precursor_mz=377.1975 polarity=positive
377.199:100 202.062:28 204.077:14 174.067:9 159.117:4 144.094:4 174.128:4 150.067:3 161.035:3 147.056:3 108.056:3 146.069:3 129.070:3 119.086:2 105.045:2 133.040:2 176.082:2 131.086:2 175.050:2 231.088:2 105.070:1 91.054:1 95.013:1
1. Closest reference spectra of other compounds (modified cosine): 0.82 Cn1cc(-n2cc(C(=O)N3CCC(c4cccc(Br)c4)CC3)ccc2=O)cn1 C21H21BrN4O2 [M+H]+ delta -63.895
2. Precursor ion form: [M+H]+
3. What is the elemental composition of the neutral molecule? C22H24N4O2
4. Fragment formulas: 204.077 C10H10N3O2+; 202.062 C10H8N3O2+; 174.128 C12H16N+; 174.067 C9H8N3O+; 161.035 C8H5N2O2+; 159.117 C12H15+; 144.094 C11H12+
5. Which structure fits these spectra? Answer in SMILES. Cc1ccc(C2CCN(C(=O)c3ccc(=O)n(-c4cnn(C)c4)c3)C2)c(C)c1
6. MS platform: Bruker timsTOF Pro 2
7. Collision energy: stepped 20/40/60 eV
8. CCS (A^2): 196.0
